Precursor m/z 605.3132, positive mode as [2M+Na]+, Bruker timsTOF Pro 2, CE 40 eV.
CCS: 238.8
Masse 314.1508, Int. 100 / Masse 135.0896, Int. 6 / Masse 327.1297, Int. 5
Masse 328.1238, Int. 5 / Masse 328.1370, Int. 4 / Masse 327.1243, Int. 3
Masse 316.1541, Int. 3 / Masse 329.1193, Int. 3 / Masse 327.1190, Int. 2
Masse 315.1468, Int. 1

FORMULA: C12H25N3O3S
FRAGMENTS: 314.1508 C12H25N3NaO3S+, 135.0896 C6H12N2Na+
GROUPS: amide, sulfonamide
SMILES: CC(C)C(=O)NCCNS(=O)(=O)N1CCCCCC1
